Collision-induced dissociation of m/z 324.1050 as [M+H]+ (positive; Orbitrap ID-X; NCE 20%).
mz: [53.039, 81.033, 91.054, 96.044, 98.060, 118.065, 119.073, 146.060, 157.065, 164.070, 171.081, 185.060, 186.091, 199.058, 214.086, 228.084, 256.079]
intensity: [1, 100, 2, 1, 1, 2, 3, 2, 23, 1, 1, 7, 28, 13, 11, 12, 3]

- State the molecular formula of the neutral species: C19H17NO2S
- Structure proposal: O=C(NCc1ccco1)C(Sc1ccccc1)c1ccccc1
